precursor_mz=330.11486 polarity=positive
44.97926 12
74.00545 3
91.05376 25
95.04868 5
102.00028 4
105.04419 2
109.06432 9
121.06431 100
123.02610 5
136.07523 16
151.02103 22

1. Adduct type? [M+H]+
2. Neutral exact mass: 329.1086
3. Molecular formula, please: C18H19NO3S
4. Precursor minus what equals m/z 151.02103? C10H13NO2
5. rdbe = 10
6. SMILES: COc1ccc(C2SCC(=O)N2Cc2cccc(OC)c2)cc1
7. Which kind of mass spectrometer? Orbitrap ID-X
8. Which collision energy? NCE 60
